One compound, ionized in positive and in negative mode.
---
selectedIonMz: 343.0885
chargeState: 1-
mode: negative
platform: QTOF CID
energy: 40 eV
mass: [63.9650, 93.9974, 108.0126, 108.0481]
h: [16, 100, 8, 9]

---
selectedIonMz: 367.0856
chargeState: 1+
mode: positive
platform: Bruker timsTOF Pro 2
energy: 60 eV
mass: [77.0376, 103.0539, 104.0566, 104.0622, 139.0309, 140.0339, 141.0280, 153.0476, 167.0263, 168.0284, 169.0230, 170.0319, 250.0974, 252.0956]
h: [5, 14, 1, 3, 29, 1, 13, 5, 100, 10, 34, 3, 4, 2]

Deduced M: 344.0958 from 343.0885 as [M-H]-; 344.0964 from 367.0856 as [M+Na]+.
{"formula": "C15H21ClN2O3S", "fragments": "from the [M+Na]+ precursor, 167.0263 C9H8ClO+; 139.0309 C8H8Cl+; 104.0622 C8H8+; 103.0539 C8H7+; 77.0376 C6H5+", "smiles": "CNS(=O)(=O)CC1CCCN1C(=O)c1cc(C)c(C)cc1Cl", "name": "1-[1-(2-chloro-4,5-dimethylbenzoyl)pyrrolidin-2-yl]-N-methylmethanesulfonamide"}
